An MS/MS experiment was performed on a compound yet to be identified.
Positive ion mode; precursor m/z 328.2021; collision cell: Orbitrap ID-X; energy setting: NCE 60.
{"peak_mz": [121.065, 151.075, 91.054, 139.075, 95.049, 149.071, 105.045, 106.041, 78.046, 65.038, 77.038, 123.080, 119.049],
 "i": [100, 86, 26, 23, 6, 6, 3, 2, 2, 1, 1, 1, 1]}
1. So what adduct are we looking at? [M+H]+
2. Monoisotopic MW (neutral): 327.1947
3. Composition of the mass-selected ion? C19H26N3O2+
4. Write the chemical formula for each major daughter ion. 151.075 C9H11O2+, 121.065 C8H9O+, 91.054 C7H7+
5. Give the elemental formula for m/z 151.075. C9H11O2+
6. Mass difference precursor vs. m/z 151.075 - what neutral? C10H15N3
7. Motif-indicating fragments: 121.065 = methoxybenzyl, 91.054 = benzyl/tropylium
8. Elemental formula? C19H25N3O2
9. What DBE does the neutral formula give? 9
10. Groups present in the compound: methoxy, tertiary amine, benzene ring, pyridine, piperazine
11. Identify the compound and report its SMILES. COc1ccc(CN2CCN(Cc3ccncc3)CC2)c(OC)c1
